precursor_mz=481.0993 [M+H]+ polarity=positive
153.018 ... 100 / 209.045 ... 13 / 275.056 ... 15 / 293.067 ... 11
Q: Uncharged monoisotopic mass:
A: 480.0904
Q: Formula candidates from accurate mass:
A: C20H16ClF3N6O3 (-0.9 ppm), C17H17ClN8O7 (+2.4 ppm), C21H20O13 (+3.4 ppm), C15H24F3N2O8PS (-4.8 ppm); 244 CHNOPSFCl formulas within 5 ppm
Q: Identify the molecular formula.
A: C21H20O13
Q: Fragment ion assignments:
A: 293.067 C14H13O7+, 275.056 C14H11O6+, 209.045 C10H9O5+
Q: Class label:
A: Benzenoids > Benzene and substituted derivatives
Q: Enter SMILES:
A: COc1c(O)cc2c(c1O)C1OC(COC(=O)c3cc(O)c(O)c(O)c3)C(O)C(O)C1OC2=O
Q: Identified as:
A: 11-o-Galloylbergenin
Q: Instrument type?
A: Orbitrap ID-X
Q: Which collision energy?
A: NCE 20
